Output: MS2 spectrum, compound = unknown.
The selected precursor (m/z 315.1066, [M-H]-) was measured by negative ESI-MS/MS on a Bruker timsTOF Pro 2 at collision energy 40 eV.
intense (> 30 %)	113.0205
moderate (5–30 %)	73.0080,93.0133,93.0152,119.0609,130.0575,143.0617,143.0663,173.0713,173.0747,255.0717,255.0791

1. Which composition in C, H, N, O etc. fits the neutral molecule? C16H14F2N4O
2. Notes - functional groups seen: alcohol; aniline nitrogen; benzene ring; aryl fluoride
3. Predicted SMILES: OCc1cn(-c2ccc(NCc3ccc(F)c(F)c3)cc2)nn1
